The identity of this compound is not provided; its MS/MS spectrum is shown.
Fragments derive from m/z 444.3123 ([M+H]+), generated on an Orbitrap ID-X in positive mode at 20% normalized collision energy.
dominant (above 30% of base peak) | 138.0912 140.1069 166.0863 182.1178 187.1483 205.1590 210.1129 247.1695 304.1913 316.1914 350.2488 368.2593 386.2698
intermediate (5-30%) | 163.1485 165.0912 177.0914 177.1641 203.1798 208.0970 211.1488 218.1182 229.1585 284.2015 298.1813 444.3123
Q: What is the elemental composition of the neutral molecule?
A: C27H41NO4
Q: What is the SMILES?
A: C1(C)C(C)=CC2C=C(C)CCC3OC(C)(C)OC3CCC(=O)C23C(=O)NC(CC(C)C)C13
